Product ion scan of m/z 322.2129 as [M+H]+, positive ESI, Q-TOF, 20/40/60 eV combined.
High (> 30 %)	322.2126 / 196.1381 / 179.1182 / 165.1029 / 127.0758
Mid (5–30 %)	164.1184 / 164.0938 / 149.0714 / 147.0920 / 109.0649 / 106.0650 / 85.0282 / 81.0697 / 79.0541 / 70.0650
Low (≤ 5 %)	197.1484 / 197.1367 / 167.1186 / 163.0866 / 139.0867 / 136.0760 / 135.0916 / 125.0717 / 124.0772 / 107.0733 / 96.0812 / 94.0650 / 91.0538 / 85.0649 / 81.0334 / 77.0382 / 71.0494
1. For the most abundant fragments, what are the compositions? 179.1182 C10H15N2O+; 165.1029 C9H13N2O+; 149.0714 C8H9N2O+; 127.0758 C7H11O2+; 70.0650 C4H8N+
2. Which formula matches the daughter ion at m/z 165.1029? C9H13N2O+
3. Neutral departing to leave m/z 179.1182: C7H13NO2
4. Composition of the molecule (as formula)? C17H27N3O3
5. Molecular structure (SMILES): COc1c(C2CCCN2C(=O)CCC2CCCO2)c(C)nn1C
